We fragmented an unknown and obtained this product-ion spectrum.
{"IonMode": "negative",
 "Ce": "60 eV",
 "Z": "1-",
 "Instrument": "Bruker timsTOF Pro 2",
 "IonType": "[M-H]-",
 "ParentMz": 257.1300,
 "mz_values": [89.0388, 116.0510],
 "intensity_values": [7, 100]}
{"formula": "C15H18N2O2", "smiles": "O=C(C)NC(C(=O)Nc1cccc(C#C)c1)C(C)C"}
